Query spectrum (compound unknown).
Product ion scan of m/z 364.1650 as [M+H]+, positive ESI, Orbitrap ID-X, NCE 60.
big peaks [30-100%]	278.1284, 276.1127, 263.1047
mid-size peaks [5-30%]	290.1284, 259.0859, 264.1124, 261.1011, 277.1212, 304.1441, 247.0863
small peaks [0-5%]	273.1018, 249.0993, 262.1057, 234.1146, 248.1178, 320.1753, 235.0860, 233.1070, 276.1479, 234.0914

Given [M+H]+, one obtains M = 364.1650 - 1.0073 = 363.1577 Da.
We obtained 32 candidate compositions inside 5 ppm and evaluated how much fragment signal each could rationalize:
C13H25N5O5S +0.2 ppm, 97%
C15H22N7O2P +1.3 ppm, 94%
C21H21N3O3 -1.6 ppm, 97%
C14H18FN9O2 +2.7 ppm, 97%
Coverage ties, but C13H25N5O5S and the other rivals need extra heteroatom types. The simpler C21H21N3O3 is right (-1.6 ppm; RDBE 13).
Major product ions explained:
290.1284 C18H16N3O+, loss of C3H6O2
278.1284 C17H16N3O+, loss of C4H6O2
276.1127 C17H14N3O+, loss of C4H8O2
264.1124 C16H14N3O+, loss of C5H8O2
259.0859 C17H11N2O+, loss of C4H11NO2
Fragment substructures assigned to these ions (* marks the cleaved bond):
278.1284 *c1cn(*)c2c(C)c(-c3cnc(NC)c(C)c3)ccc2c1=O
276.1127 *c1cn(*)c2c(C)c(-c3cnc(NC)c(C)c3)ccc2c1=O
So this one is Ozenoxacin, C21H21N3O3, with SMILES CNc1ncc(-c2ccc3c(=O)c(C(=O)O)cn(C4CC4)c3c2C)cc1C.
